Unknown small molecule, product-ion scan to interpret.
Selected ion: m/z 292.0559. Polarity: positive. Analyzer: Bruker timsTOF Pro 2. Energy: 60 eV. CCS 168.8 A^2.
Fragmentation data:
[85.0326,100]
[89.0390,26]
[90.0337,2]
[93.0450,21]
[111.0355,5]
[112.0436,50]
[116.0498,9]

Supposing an [M+H]+ ion, M works out to 292.0559 - 1.0073 = 291.0486 Da.
Of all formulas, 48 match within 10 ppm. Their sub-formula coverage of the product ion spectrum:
C8H5F4N7O -1.9 ppm, 100%
C11H4F3N7 +2.0 ppm, 100%
C13H10FN3O2S +2.9 ppm, 100%
C13H10FN3O2S and C11H4F3N7 tie on the fragments. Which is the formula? C13H10FN3O2S (+2.9 ppm, RDBE 10).
Identify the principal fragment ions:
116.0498 C8H6N+, loss of C5H5FN2O2S
111.0355 C5H4FN2+, loss of C8H7NO2S
93.0450 C5H5N2+, loss of C8H6FNO2S
89.0390 C7H5+, loss of C6H6FN3O2S
We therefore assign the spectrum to Cc1ccc(C#N)cc1S(=O)(=O)Nc1ccncc1F, a compound of formula C13H10FN3O2S.
